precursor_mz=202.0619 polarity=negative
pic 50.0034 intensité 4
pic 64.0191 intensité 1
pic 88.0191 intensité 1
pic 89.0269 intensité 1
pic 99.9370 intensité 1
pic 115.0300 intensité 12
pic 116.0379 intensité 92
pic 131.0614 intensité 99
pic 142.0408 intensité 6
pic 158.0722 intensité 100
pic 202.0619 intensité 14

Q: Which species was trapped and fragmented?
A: [M-H]-
Q: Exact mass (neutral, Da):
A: 203.0695
Q: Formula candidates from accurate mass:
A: C10H9N3O2 (-1.5 ppm), C7H13ClF3N (+1.5 ppm), C5H10ClN7 (+2.7 ppm), C5H9F4N3O (+4.9 ppm)
Q: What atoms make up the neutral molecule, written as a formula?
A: C10H9N3O2
Q: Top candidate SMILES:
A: Cn1cc(-c2cncc(C(=O)O)c2)cn1
Q: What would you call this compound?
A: 5-(1-methyl-1H-pyrazol-4-yl)pyridine-3-carboxylic acid
Q: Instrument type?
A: Orbitrap ID-X, MSn scans merged into one pseudo-MS2
Q: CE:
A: NCE 20/30/40/60 merged
